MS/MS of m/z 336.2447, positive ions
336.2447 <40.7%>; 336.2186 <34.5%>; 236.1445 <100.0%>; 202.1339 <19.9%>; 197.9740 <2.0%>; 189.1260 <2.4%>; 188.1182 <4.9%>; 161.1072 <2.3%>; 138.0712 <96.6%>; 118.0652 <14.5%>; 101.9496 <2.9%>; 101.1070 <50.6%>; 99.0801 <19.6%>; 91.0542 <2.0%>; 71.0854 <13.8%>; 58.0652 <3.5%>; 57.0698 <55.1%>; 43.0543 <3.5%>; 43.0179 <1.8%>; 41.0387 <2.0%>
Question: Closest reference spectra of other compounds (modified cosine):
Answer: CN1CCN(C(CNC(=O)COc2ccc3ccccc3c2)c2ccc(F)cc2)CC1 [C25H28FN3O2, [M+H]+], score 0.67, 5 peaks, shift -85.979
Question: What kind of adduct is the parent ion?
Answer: [M+H]+
Question: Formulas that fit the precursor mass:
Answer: C19H30FN3O (+0.4 ppm), C16H31F2N3O2 (-3.0 ppm), C12H27F2N9 (+5.0 ppm); 6 CHNOPSFCl formulas within 5 ppm
Question: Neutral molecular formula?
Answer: C19H30FN3O
Question: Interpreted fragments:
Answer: 236.1445 C14H19FNO+; 202.1339 C12H16N3+; 138.0712 C8H9FN+; 101.1070 C5H13N2+; 57.0698 C4H9+
Question: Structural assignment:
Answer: CN1CCN(C(CNC(=O)CC(C)(C)C)c2ccc(F)cc2)CC1
Question: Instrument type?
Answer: Orbitrap ID-X
Question: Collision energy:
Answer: merged NCE 20/30/45/60
